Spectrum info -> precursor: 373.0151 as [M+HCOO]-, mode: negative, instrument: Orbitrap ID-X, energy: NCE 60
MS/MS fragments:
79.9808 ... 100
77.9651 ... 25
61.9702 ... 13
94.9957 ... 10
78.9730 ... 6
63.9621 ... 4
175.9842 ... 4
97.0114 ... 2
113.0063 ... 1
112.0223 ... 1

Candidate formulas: C10H11F3N2O3S2 (+1.8 ppm), C8H14ClN4O4PS (+2.2 ppm), C13H11ClFN2O3P (-3.3 ppm), C14H11Cl2FN2O2 (-3.9 ppm), C6H12Cl2F2N4O5 (+4.9 ppm); 57 CHNOPSFCl formulas within 5 ppm
Provide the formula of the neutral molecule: C10H11F3N2O3S2
Top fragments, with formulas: 175.9842 C5H6NO2S2-, 94.9957 C5H3S-, 79.9808 H2NO2S-, 78.9730 HNO2S-, 77.9651 NO2S-, 63.9621 O2S-, 61.9702 NOS-
Degrees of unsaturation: 5
Proposed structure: NS(=O)(=O)c1ccc(CC(=O)NC2(C(F)(F)F)CC2)s1
